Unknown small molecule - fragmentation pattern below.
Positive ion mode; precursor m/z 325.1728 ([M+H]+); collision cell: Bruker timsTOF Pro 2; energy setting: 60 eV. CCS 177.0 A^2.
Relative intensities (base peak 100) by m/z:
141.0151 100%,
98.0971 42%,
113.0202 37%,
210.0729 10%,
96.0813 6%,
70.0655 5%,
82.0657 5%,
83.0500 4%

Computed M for [M+H]+: 325.1728 - 1.0073 = 324.1655
Only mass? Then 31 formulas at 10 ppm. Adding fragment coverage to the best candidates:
C12H28N4O2S2 +0.5 ppm, 100%
C12H20N8O3 -1.0 ppm, 100%
C17H22F2N2O2 +1.8 ppm, 100%
C11H24N4O7 +3.2 ppm, 100%
C14H29ClN2O2S +5.2 ppm, 100%
Both C17H22F2N2O2 and C12H20N8O3 annotate the same product ions, yet the formula is C17H22F2N2O2 (+1.8 ppm, RDBE 7).
Assigned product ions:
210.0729 C11H10F2NO+, loss of C6H13NO
141.0151 C7H3F2O+, loss of C10H20N2O
113.0202 C6H3F2+, loss of C11H20N2O2
98.0971 C6H12N+, loss of C11H11F2NO2
96.0813 C6H10N+, loss of C11H13F2NO2
83.0500 C5H7O+, loss of C12H16F2N2O
82.0657 C5H8N+, loss of C12H15F2NO2
70.0655 C4H8N+, loss of C13H15F2NO2
Assign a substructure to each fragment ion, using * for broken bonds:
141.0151 *C(=O)c1cc(F)cc(F)c1
113.0202 *c1cc(F)cc(F)c1
98.0971 *CN1CCC(*)CC1
96.0813 *CN1CCC(*)CC1
The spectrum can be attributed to 3,5-difluoro-N-{1-[(oxolan-3-yl)methyl]piperidin-4-yl}benzamide, C17H22F2N2O2, O=C(NC1CCN(CC2CCOC2)CC1)c1cc(F)cc(F)c1.
Spatial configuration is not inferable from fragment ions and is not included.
